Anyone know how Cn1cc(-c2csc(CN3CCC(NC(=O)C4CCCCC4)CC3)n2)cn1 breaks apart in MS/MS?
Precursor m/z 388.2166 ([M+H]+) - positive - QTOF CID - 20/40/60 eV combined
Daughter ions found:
70.0655 28 C4H8N+
83.0859 22 C6H11+
113.1081 29 C6H13N2+
138.0255 21 C6H6N2S+
178.0441 23 C8H8N3S+
180.1391 19 C11H18NO+
194.1547 2 C12H20NO+
223.1809 36 C13H23N2O+
261.1167 5 C13H17N4S+
388.2175 100 C20H30N5OS+
CCS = 198.8
